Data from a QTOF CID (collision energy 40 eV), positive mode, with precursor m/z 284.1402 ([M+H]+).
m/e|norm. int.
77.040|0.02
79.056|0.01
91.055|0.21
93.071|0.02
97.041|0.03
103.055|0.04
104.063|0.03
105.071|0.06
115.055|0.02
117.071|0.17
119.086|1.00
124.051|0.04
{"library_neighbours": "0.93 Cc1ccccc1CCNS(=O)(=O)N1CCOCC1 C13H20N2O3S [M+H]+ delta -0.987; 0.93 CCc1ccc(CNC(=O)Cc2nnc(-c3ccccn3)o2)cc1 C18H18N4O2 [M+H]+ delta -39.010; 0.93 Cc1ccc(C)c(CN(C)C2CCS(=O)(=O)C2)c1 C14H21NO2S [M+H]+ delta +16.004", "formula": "C16H17N3O2", "fragments": "124.051 C5H6N3O+, 119.086 C9H11+, 117.071 C9H9+, 105.071 C8H9+, 104.063 C8H8+, 103.055 C8H7+, 91.055 C7H7+", "groups": "benzene ring", "smiles": "Cc1ccccc1C(C)Cc1nc(-c2ncoc2C)no1", "name": "3-(5-methyl-1,3-oxazol-4-yl)-5-[2-(2-methylphenyl)propyl]-1,2,4-oxadiazole"}
